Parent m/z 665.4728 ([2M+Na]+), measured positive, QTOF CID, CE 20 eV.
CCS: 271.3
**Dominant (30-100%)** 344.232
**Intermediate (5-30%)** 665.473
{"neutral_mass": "321.2416", "formula": "C18H31N3O2", "precursor_ion": "C36H62N6NaO4+", "rdbe": "5"}
